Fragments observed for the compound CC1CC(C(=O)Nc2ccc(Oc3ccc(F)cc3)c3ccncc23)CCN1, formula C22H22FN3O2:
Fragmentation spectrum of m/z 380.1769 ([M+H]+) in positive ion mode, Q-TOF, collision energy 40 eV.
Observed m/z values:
255.093; 100 C15H12FN2O+ / 126.092; 93 C7H12NO+ / 98.097; 31 C6H12N+ / 108.081; 15 C7H10N+ /
83.086; 15 C6H11+ / 96.081; 15 C6H10N+ / 109.089; 13 C7H11N+ / 253.078; 5 C15H10FN2O+ /
254.086; 4 C15H11FN2O+ / 319.126; 4 C20H16FN2O+ / 363.151; 3 C22H20FN2O2+ / 93.057; 3 C6H7N+
CCS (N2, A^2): 199.8
